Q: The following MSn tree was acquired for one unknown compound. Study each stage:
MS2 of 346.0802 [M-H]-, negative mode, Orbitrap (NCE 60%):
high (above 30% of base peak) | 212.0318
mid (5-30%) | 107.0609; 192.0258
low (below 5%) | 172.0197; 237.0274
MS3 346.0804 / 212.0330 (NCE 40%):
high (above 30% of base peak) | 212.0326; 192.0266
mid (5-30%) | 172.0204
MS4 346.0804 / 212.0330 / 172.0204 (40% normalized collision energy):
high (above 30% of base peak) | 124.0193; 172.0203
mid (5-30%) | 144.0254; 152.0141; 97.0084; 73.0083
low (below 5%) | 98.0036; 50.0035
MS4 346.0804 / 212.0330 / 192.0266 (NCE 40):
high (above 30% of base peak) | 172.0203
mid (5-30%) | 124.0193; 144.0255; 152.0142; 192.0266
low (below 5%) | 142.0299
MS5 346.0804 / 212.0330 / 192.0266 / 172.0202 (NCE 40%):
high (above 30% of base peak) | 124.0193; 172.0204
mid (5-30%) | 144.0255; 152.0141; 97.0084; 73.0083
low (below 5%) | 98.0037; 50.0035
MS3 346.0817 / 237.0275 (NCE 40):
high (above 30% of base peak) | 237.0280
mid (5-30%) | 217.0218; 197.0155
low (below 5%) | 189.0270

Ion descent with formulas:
C17H11F3N3O2-, minus C7H6N2O gives C10H5F3NO-, minus F2H2 gives C10H3FNO-
C17H11F3N3O2-, minus C7H6N2O gives C10H5F3NO-, minus FH gives C10H4F2NO-, minus FH gives C10H3FNO-
What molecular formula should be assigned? C17H12F3N3O2
Proposed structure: Cc1ccnc(NC(=O)c2c[nH]c3c(C(F)(F)F)cccc3c2=O)c1
